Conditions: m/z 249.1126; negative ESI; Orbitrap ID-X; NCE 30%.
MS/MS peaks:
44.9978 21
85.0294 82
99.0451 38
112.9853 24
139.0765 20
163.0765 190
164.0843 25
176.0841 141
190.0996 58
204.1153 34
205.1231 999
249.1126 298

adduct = [M-H]-
neutral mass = 250.1205
precursor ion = C14H17O4-
fragments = 205.1231 C13H17O2-; 204.1153 C13H16O2-; 190.0996 C12H14O2-; 176.0841 C11H12O2-; 163.0765 C10H11O2-; 99.0451 C5H7O2-; 85.0294 C4H5O2-
formula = C14H18O4
class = Benzopyrans / 1-benzopyrans
smiles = Cc1c(C)c2c(c(C)c1O)CCC(C)(C(=O)O)O2
name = Trolox
